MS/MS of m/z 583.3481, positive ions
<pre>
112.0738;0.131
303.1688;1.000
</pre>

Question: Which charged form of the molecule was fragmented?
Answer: [2M+Na]+
Question: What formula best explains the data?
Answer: C15H24N2O3
Question: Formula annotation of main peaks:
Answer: 303.1688 C15H24N2NaO3+; 112.0738 C4H11NNaO+
Question: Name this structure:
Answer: 3-[(2R)-1-hydroxypropan-2-yl]-3-methyl-1-{[3-(propan-2-yloxy)phenyl]methyl}urea
Question: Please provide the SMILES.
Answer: CC(C)Oc1cccc(CNC(=O)N(C)C(C)CO)c1
Question: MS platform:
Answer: Bruker timsTOF Pro 2
Question: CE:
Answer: stepped 20/40/60 eV
Question: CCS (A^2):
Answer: 234.2
